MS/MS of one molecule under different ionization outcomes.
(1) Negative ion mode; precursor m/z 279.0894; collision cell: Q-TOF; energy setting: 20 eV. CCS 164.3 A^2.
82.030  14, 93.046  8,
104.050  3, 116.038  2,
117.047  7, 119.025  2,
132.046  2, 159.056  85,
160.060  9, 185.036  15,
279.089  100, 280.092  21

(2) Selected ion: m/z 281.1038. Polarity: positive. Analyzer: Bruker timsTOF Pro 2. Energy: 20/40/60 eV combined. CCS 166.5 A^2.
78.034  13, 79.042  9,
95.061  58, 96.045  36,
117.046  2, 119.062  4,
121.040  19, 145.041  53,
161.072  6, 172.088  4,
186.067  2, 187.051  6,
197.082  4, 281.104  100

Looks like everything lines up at 280.0967 from 279.0894 as [M-H]-, 280.0965 from 281.1038 as [M+H]+ neutral.
{"formula": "C15H12N4O2", "fragments": "from the [M-H]- precursor, 185.036 C10H5N2O2-; 159.056 C9H7N2O-; 117.047 C7H5N2-; 93.046 C5H5N2-; 82.030 C4H4NO-", "smiles": "c1cnccc1NC(=O)c1c(-c2ccncc2)noc1C"}
